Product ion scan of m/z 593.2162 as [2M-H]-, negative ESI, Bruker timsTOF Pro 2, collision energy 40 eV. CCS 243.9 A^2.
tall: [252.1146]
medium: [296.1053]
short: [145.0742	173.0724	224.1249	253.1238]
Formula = C16H15N3O3
Fragments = 296.1053 C16H14N3O3-; 252.1146 C15H14N3O-
Smiles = Cc1ccnc(NC(=O)c2cccc(C(=O)O)n2)c1C1CC1
